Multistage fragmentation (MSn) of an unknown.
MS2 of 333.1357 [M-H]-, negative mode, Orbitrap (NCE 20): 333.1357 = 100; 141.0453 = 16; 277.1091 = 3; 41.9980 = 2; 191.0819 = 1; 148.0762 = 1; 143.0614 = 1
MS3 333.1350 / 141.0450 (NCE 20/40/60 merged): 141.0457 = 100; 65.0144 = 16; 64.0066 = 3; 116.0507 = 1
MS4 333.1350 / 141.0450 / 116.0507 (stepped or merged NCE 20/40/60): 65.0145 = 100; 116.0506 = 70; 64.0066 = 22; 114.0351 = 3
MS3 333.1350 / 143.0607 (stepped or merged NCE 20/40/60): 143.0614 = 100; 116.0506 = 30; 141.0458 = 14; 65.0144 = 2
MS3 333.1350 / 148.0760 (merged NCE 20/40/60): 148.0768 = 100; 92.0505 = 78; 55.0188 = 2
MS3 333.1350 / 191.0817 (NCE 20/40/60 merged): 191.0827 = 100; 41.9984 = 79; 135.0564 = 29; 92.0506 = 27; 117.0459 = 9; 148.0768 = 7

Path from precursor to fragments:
C19H17N4O2-, minus C10H12N2O2 gives C9H5N2-
C19H17N4O2-, minus C10H10N2O2 gives C9H7N2-
C19H17N4O2-, minus C10H7N3O gives C9H10NO-
C19H17N4O2-, minus C9H6N2 gives C10H11N2O2-
Formula: C19H18N4O2
Smiles: CCC(=O)Nc1ccc(C(=O)NN=Cc2c[nH]c3ccccc23)cc1
Name: N-(4-{[2-(1H-indol-3-ylmethylene)hydrazino]carbonyl}phenyl)propanamide
